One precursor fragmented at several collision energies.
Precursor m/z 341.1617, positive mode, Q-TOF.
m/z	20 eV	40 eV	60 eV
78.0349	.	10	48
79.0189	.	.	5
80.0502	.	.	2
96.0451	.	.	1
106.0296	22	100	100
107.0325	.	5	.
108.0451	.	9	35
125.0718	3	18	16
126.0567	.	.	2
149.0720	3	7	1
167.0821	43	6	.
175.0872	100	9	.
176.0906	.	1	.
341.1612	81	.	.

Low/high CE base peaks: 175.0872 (C10H11N2O+) / 106.0296 (C6H4NO+).
1. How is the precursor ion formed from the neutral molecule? [M+H]+
2. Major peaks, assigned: 175.0872 C10H11N2O+, 167.0821 C8H11N2O2+, 125.0718 C6H9N2O+, 108.0451 C6H6NO+, 106.0296 C6H4NO+, 78.0349 C5H4N+
3. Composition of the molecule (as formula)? C18H20N4O3
4. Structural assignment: CC(=O)NCc1cc(OC2CCN(Cc3ccc(C#N)o3)C2)ccn1
